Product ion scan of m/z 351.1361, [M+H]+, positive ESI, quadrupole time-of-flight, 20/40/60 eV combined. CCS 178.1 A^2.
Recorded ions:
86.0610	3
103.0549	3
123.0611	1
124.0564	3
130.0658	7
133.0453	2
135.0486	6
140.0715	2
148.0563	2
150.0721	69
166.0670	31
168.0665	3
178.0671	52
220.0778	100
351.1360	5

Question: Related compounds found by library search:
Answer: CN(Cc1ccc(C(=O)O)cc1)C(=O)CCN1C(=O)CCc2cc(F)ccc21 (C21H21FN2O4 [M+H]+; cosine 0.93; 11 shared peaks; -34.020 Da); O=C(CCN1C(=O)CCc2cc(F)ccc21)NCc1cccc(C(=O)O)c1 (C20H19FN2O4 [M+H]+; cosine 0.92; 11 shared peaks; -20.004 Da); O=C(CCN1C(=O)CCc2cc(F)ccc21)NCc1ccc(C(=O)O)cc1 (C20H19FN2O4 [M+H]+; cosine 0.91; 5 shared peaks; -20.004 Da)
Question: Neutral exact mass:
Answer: 350.1278
Question: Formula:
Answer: C17H19FN2O5
Question: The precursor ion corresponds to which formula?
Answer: C17H20FN2O5+
Question: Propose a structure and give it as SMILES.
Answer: O=C(O)C1COCCN1C(=O)CCN1C(=O)CCc2cc(F)ccc21
